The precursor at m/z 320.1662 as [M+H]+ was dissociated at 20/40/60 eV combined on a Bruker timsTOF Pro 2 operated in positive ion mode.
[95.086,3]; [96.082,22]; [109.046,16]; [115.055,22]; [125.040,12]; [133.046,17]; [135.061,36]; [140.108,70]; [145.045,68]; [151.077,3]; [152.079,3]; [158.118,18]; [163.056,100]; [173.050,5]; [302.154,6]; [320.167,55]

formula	C18H22FNO3
precursor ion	C18H23FNO3+
groups	carboxylic acid; amide; benzene ring; piperidine; aryl fluoride
smiles	O=C(O)CCC1CCCN(C(=O)C2CC2c2cccc(F)c2)C1
name	3-{1-[2-(3-fluorophenyl)cyclopropanecarbonyl]piperidin-3-yl}propanoic acid
